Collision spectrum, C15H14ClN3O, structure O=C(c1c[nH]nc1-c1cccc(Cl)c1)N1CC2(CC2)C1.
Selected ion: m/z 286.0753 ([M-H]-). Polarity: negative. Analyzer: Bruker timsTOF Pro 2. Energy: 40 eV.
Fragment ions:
# mz,I(rel)
114.0341,0.04
148.0082,1.00
166.0682,0.03
168.0593,0.05
176.0151,0.30
183.0438,0.13
183.0586,0.02
202.0180,0.92
204.0111,0.13
216.0342,0.02
216.0457,0.02
219.0814,0.02
232.0279,0.78
286.0743,0.16
CCS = 169.2
